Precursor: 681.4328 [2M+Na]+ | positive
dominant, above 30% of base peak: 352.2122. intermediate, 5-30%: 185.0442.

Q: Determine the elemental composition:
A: C18H27N5O
Q: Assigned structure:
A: N#CCCn1ccc(NC(=O)N2CCCC3(CCCCC3)CC2)n1
Q: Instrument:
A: Bruker timsTOF Pro 2
Q: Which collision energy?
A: 20/40/60 eV combined
Q: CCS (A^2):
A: 262.5
